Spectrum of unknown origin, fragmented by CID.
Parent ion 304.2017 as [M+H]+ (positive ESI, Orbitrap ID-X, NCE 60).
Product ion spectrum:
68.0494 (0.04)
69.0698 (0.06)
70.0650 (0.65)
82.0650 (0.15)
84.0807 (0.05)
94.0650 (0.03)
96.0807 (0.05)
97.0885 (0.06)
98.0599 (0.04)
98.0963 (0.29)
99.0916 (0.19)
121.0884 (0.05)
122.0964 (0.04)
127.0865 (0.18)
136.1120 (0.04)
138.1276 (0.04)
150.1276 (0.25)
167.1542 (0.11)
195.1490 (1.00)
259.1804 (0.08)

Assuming [M+H]+, what neutral mass results? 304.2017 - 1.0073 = 303.1944 Da.
At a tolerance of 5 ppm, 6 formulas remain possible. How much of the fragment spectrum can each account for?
C17H25N3O2 -0.8 ppm, 100%
C10H22FN9O +4.3 ppm, 98%
C14H26FN3O3 -4.6 ppm, 98%
Tie-break: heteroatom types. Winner C17H25N3O2 (-0.8 ppm, RDBE 7); runner-up C10H22FN9O needs more element kinds.
Which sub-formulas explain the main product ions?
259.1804 C16H23N2O+, loss of formamide (or NH3 + CO) (CH3NO)
195.1490 C11H19N2O+, loss of C6H7NO
167.1542 C10H19N2+, loss of C7H7NO2
150.1276 C10H16N+, loss of C7H10N2O2
127.0865 C6H11N2O+, loss of C11H15NO
99.0916 C5H11N2+, loss of C12H15NO2
98.0963 C6H12N+, loss of C11H14N2O2
82.0650 C5H8N+, loss of C12H18N2O2
70.0650 C4H8N+, loss of C13H18N2O2
Substructure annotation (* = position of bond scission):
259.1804 *CCCC(*)N1CCC(COc2ccncc2C)CC1
195.1490 *CC1CCN(C2CCCNC2=O)CC1
98.0963 *CC1CCN(*)CC1
82.0650 *C1CCN(*)CC1
Formula C17H25N3O2 - structure Cc1cnccc1OCC1CCN(C2CCCNC2=O)CC1.
